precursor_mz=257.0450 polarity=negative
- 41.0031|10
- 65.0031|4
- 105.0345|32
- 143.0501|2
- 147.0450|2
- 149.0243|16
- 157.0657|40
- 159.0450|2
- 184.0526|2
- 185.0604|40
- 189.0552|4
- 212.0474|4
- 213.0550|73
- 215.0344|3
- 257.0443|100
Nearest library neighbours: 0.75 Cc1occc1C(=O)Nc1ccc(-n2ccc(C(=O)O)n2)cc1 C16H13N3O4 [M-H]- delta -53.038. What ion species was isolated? [M-H]-. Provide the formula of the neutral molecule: C14H10O5. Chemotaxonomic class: Benzopyrans / 1-benzopyrans. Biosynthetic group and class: Polyketides > Xanthones. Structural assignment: O=c1c2c(C)cc(O)cc2oc2cc(O)cc(O)c12. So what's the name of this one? Norlichexanthone. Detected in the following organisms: Penicillium griseofulvum, Penicillium concentricum, among others. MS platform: Orbitrap ID-X, MSn scans merged into one pseudo-MS2. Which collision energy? stepped or merged NCE 20/40/60.
